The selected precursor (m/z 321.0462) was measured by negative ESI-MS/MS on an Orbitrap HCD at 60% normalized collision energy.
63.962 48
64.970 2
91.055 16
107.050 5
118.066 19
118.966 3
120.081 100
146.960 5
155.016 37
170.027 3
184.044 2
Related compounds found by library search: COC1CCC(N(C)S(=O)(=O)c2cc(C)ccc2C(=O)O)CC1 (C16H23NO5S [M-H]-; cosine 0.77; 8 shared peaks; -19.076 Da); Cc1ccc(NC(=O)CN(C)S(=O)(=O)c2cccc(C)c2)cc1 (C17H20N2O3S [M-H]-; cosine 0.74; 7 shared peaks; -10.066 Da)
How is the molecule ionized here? [M-H]-
Empirical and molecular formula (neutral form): C15H15ClN2O2S
Structure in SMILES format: CN=C(NS(=O)(=O)c1ccc(C)cc1)c1ccc(Cl)cc1
